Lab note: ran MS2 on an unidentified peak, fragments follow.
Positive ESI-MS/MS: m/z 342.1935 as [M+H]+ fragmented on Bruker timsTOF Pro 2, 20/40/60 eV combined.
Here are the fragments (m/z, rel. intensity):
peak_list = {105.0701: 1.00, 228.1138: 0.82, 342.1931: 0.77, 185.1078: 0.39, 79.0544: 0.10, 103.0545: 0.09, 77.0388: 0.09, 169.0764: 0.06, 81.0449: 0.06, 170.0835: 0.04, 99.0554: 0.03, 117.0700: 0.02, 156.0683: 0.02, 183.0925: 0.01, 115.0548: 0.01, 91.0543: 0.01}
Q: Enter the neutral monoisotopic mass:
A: 341.1852
Q: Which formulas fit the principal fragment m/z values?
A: 228.1138 C13H14N3O+, 185.1078 C12H13N2+, 105.0701 C8H9+
Q: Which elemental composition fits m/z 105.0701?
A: C8H9+
Q: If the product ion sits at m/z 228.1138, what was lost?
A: C5H10N2O
Q: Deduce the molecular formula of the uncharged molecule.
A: C18H23N5O2
Q: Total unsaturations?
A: 10
Q: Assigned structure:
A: O=C1CCN(C(=O)NCc2nccn2CCc2ccccc2)CCN1
